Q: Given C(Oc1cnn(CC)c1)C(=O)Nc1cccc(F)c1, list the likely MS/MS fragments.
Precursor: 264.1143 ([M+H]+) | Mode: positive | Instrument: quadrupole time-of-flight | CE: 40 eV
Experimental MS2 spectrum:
| m/z | rel. int. | ion |
|---|---|---|
| 85.0408 | 16 | C3H5N2O+ |
| 97.0426 | 37 |  |
| 109.0459 | 66 | C7H6F+ |
| 110.0533 | 69 |  |
| 111.0506 | 24 | C6H6FN+ |
| 113.0718 | 40 | C5H9N2O+ |
| 124.0565 | 100 | C7H7FN+ |
| 152.0514 | 93 | C8H7FNO+ |
